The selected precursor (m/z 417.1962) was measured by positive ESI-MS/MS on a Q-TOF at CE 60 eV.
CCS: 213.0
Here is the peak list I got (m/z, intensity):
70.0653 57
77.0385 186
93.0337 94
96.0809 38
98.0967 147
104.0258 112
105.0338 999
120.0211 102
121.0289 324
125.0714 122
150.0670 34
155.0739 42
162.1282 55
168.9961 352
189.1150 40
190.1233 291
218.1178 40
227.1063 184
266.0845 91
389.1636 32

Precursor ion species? [M+H]+
Neutral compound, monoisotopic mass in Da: 416.1882
Molecular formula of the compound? C21H28N4O3S
Precursor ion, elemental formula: C21H29N4O3S+
Top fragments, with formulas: 266.0845 C13H16NO3S+; 168.9961 C7H5O3S+; 105.0338 C7H5O+; 104.0258 C5H2N3+; 98.0967 C6H12N+; 96.0809 C6H10N+; 77.0385 C6H5+; 70.0653 C4H8N+
What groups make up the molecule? amide; sulfonamide; benzene ring; pyrazole
Deduced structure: c1(NC(=O)c2cccc(S(=O)(=O)N3CCCCCC3)c2)cc(C2CCC2)nn1C
